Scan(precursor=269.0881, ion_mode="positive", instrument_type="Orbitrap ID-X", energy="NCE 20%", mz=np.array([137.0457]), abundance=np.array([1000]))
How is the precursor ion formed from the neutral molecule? [M+H]+. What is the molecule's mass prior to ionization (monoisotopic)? 268.0808. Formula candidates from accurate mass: C10H12N4O5 (+0.2 ppm), C9H18FN2O2PS (-0.9 ppm), C8H14F2N4O2S (+1.0 ppm), C12H22Cl2S (-4.1 ppm), C12H19Cl2FO (+4.2 ppm); 14 CHNOPSFCl formulas within 5 ppm. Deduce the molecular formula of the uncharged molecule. C10H12N4O5. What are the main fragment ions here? 137.0457 C5H5N4O+. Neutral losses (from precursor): C5H8O4 (an anhydropentose) to 137.0457. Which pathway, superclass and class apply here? Carbohydrates; Nucleosides. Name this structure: inosine. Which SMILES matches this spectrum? O=c1nc[nH]c2c1ncn2C1OC(CO)C(O)C1O. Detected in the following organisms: Homo sapiens, Fritillaria thunbergii and others.
